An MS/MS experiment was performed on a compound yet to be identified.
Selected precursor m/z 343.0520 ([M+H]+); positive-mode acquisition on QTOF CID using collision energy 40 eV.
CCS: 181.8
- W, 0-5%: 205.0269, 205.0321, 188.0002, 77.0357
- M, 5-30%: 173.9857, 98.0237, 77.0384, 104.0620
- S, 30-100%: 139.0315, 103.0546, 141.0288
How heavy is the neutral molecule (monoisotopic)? 342.0441. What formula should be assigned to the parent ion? C14H16ClN2O4S+. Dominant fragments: 173.9857 C5H4NO4S+; 139.0315 C8H8Cl+; 103.0546 C8H7+. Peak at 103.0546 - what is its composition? C8H7+. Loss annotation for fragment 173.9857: C9H12ClN. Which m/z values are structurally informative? 77.0384 = phenyl. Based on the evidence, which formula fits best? C14H15ClN2O4S. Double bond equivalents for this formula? 8. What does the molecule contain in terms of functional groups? amide, sulfonamide, benzene ring, furan, aryl chloride. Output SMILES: CNS(=O)(=O)c1ccc(C(=O)NC(C)c2ccc(Cl)cc2)o1. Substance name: N-[1-(4-chlorophenyl)ethyl]-5-(methylsulfamoyl)furan-2-carboxamide.
